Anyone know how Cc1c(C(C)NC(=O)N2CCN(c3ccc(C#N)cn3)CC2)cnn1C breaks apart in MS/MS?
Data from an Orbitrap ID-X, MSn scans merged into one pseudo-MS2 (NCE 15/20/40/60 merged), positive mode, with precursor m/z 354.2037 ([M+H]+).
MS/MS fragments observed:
123.0915:999 97.0759:316 56.0494:157 42.0338:69 67.0415:60 80.0494:53 215.0928:44 82.0650:41 55.0542:36 81.0572:34 172.0868:32 173.0821:29
